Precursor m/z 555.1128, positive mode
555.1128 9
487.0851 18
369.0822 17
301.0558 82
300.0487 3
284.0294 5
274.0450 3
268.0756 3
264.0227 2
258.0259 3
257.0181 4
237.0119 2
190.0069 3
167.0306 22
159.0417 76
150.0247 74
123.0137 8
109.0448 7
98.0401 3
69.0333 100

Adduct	[M+H]+
Neutral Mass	554.1036
Candidate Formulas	C22H22ClF6N4O2P (-3.2 ppm), C27H18F4N4O3S (+3.5 ppm), C26H29Cl2FN2O2S2 (+4.3 ppm); 399 CHNOPSFCl formulas within 5 ppm
Formula	C27H18F4N4O3S
Fragments	487.0851 C23H15F4N4O2S+; 301.0558 C14H10FN4OS+; 167.0306 C9H5F2O+; 159.0417 C8H6F3+; 69.0333 C4H5O+
Groups	amide; nitrile; benzene ring; thiazole; trifluoromethyl; aryl fluoride
Smiles	N#Cc1c(Oc2ccc(F)c(NC(=O)Cc3cccc(C(F)(F)F)c3)c2)ccc2nc(NC(=O)C3CC3)sc12
Instrument	Orbitrap ID-X, MSn scans merged into one pseudo-MS2
Collision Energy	merged NCE 20/30/40/60
